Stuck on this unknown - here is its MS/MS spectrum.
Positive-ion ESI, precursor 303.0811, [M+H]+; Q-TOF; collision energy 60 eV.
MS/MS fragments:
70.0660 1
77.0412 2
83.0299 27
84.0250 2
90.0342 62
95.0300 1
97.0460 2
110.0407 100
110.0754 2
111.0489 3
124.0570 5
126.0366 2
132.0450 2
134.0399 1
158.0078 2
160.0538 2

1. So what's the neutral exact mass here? 302.0737
2. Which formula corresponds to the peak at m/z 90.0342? C6H4N+
3. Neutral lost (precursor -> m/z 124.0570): C5H9NO4S
4. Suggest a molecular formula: C12H15FN2O4S
5. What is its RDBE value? 6
6. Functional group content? amide, sulfonamide, benzene ring, aryl fluoride
7. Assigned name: N-{2-fluoro-5-[(oxolan-3-yl)sulfamoyl]phenyl}acetamide
8. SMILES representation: CC(=O)Nc1cc(S(=O)(=O)NC2CCOC2)ccc1F
